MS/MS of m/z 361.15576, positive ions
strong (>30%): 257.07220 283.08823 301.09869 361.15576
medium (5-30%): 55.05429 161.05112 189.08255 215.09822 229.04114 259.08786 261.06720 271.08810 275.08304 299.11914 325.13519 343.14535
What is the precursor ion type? [M+H]+. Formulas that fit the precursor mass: C19H21FN2O4 (-0.1 ppm), C11H25FN4O6S (+1.7 ppm), C21H25ClO3 (-2.1 ppm), C12H18F6N6 (-3.4 ppm), C13H30FN2O2PS2 (+4.0 ppm); 46 CHNOPSFCl formulas within 5 ppm. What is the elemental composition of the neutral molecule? C19H21FN2O4. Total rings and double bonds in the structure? 10. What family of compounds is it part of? Quinoline carboxylic acids. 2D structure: C1CC(O)CCN1c1c(F)cc2c(=O)c(C(=O)O)cn3c2c1CCC3C. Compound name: nadifloxacin. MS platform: Orbitrap ID-X. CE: 60% (normalized).
